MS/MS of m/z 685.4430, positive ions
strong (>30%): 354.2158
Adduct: [2M+Na]+
Formula: C19H29N3O2
Fragments: 354.2158 C19H29N3NaO2+
Instrument: Bruker timsTOF Pro 2
Collision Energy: 20 eV
Ccs: 267.4
